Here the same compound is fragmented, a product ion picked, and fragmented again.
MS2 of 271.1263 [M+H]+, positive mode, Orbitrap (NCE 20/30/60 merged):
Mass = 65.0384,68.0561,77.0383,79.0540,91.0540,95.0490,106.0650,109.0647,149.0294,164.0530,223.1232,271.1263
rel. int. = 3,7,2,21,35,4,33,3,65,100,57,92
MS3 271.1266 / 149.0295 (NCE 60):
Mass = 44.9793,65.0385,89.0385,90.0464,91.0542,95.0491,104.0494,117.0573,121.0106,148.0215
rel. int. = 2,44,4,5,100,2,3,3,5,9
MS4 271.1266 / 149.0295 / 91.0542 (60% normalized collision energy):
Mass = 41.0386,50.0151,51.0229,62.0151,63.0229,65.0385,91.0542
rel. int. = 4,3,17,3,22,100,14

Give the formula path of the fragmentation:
C16H19N2S+, minus C8H12N gives C8H7NS+, minus CNS gives C7H7+
FORMULA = C16H18N2S
SMILES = c1cc(C)ccc1N=C(Nc1ccc(C)cc1)SC
